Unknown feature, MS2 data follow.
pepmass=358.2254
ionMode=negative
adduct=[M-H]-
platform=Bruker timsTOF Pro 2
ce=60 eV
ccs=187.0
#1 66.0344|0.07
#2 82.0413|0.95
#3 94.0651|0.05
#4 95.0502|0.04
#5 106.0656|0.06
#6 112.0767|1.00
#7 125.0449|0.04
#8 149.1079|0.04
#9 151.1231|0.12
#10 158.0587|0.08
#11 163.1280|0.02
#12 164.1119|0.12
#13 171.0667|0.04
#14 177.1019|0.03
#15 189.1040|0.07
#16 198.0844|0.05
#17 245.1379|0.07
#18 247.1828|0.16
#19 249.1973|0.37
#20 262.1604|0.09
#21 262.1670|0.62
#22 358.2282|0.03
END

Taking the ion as [M-H]-, the neutral mass is 358.2254 + 1.0073 = 359.2327 Da.
Against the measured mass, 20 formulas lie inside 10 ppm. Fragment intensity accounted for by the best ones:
C19H29N5O2 +1.5 ppm, 93%
C16H30FN5O3 -1.6 ppm, 89%
C17H34N3O3P -3.1 ppm, 91%
Only C19H29N5O2 explains m/z 245.1379, assigning it to C13H17N4O-; C17H34N3O3P does not.
Most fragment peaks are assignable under C19H29N5O2, so it is kept (+1.5 ppm, RDBE 8).
Explained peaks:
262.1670 C13H20N5O-, loss of C6H8O
249.1973 C15H25N2O-, loss of C4H3N3O
151.1231 C9H15N2-, loss of C10H13N3O2
112.0767 C6H10NO-, loss of C13H18N4O
82.0413 C3H4N3-, loss of C16H24N2O2
Substructures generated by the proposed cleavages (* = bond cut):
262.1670 *NC1CCCC12CCN(C(=O)c1n[nH]nc1C)CC2
249.1973 *N1CCC2(CCCC2NC(=O)CC2CC2C)CC1
151.1231 *NC1CCCC12CCN(*)CC2
112.0767 *NC(=O)CC1CC1C
Structure: C(=O)(c1n[nH]nc1C)N1CCC2(CCCC2NC(=O)CC2CC2C)CC1 (C19H29N5O2).
